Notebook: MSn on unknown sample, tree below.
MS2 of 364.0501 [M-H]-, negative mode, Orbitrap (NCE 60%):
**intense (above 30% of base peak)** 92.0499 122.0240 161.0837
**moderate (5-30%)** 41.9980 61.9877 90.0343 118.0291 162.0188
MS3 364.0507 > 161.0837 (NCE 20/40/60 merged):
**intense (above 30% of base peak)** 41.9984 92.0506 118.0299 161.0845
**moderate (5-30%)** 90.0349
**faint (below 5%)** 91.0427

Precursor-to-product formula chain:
C18H16Cl2NO3- -(C8H5Cl2O2)-> C10H11NO-
Based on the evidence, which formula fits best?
C18H17Cl2NO3
Assigned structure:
CC(C)C(=O)Nc1cccc(C(=O)OCc2ccc(Cl)c(Cl)c2)c1
